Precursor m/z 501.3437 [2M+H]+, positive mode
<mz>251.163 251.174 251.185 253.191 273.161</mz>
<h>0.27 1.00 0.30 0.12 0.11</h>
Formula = C14H22N2O2
Precursor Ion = C28H45N4O4+
Instrument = Bruker timsTOF Pro 2
Collision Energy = 20 eV
Ccs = 229.4
